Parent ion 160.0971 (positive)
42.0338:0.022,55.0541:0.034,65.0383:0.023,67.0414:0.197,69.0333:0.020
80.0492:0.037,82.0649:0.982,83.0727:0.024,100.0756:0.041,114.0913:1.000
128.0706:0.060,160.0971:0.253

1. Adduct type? [M+H]+
2. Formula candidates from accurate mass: C7H13NO3 (+1.8 ppm)
3. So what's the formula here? C7H13NO3
4. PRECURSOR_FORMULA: C7H14NO3+
5. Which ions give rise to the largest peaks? 128.0706 C6H10NO2+, 114.0913 C6H12NO+, 100.0756 C5H10NO+, 82.0649 C5H8N+, 67.0414 C4H5N+
6. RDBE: 2
7. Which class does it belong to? Organic acids and derivatives / Carboxylic acids and derivatives
8. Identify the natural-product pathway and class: Alkaloids; Ornithine alkaloids; Pyrrolidine alkaloids
9. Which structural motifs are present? carboxylic acid, methoxy, tertiary amine, pyrrolidine
10. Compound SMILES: C1(C(=O)O)CC(OC)CN1C
11. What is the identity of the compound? (2S,4S)-4-Methoxy-1-methylpyrrolidine-2-carboxylic acid
12. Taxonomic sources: Petiveria alliacea
13. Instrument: Orbitrap ID-X, MSn scans merged into one pseudo-MS2
14. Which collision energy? stepped or merged NCE 20/30/40/60
